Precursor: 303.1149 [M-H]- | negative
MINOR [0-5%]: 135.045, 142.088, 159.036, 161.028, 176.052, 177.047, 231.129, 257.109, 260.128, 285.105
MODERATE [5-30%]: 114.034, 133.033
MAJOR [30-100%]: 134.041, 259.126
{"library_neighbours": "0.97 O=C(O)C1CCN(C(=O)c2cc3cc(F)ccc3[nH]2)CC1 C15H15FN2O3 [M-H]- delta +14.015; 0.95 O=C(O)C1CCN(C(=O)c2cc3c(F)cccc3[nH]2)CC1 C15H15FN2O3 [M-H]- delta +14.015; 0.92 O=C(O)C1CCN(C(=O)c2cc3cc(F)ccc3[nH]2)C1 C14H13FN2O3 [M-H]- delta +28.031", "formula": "C16H17FN2O3", "fragments": "285.105 C16H14FN2O2-, 259.126 C15H16FN2O-, 177.047 C9H6FN2O-, 134.041 C8H5FN-, 133.033 C8H4FN-, 114.034 C8H4N-", "smiles": "O=C(O)CC1CCN(C(=O)c2cc3c(F)cccc3[nH]2)CC1", "instrument": "Bruker timsTOF Pro 2", "collision_energy": "40 eV", "ccs": "177.6"}
